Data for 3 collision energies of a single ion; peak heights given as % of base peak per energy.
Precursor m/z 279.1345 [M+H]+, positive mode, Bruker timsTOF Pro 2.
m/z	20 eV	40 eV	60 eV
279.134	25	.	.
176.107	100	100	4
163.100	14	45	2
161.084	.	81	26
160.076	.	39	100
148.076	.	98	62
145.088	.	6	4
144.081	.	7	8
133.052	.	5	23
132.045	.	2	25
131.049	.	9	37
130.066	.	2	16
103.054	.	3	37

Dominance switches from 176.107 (C11H14NO+) to 160.076 (C10H10NO+) across the collision energy range.
formula: C14H18N2O4
smiles: c1ccc2c(c1OC)N(CC(=O)NCC(=O)O)CCC2
name: 2-[2-(8-methoxy-1,2,3,4-tetrahydroquinolin-1-yl)acetamido]acetic acid
